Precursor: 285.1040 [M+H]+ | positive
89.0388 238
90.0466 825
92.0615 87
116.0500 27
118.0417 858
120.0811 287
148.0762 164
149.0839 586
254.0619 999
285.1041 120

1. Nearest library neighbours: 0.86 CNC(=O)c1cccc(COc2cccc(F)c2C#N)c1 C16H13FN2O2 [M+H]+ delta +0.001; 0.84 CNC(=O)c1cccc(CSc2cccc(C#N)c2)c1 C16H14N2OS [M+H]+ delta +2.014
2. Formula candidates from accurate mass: C17H17O2P (+0.4 ppm), C11H16F4N2S (-1.1 ppm), C16H13FN2O2 (+2.2 ppm), C9H18F2N4S2 (+9.3 ppm), C10H18ClFN2O4 (+9.9 ppm); 31 CHNOPSFCl formulas within 10 ppm
3. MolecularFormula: C16H13FN2O2
4. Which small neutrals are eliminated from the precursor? CH5N (methylamine) to 254.0619
5. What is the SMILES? CNC(=O)c1ccc(COc2cccc(F)c2C#N)cc1
6. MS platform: Bruker timsTOF Pro 2
7. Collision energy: 20/40/60 eV combined
8. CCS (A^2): 158.5
